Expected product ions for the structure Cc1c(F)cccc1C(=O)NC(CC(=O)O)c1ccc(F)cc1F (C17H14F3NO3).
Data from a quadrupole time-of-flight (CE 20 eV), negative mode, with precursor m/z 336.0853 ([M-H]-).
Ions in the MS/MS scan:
137.0407 19
152.0517 100
316.0790 2
336.0853 11
Ion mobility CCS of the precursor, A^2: 177.4
